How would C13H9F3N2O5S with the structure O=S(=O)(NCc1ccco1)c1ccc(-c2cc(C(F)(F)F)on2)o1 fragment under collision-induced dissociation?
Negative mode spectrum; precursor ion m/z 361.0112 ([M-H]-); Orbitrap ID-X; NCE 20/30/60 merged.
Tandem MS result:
strong (>30%): 65.9979 [C3NO-] 136.0010 [C4HF3NO-] 269.0539
medium (5-30%): 361.0107 [C13H8F3N2O5S-]
weak (<5%): 64.9697 [HO2S-] 68.9952 [CF3-] 107.0498 189.0277
